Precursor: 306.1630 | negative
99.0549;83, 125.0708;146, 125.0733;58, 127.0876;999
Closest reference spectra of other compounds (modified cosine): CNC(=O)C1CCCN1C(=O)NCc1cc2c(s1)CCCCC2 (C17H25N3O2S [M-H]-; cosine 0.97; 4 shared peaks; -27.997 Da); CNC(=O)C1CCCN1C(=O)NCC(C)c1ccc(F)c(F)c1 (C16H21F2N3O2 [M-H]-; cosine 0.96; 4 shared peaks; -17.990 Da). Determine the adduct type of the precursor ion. [M-H]-. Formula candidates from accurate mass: C17H26NO2P (+0.5 ppm), C13H23F2N3O3 (-1.5 ppm), C16H22FN3O2 (+2.2 ppm), C11H23ClFN7 (+5.0 ppm); 15 CHNOPSFCl formulas within 10 ppm. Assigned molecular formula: C16H22FN3O2. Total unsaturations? 7. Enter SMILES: CNC(=O)C1CCCN1C(=O)NCCCc1cccc(F)c1. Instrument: Bruker timsTOF Pro 2. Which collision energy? 40 eV. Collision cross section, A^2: 175.9.
